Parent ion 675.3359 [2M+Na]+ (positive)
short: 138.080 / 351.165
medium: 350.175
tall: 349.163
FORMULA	C18H22N4O2
FRAGMENTS	349.163 C18H22N4NaO2+
INSTRUMENT	Bruker timsTOF Pro 2
COLLISION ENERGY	20/40/60 eV combined
CCS	254.5
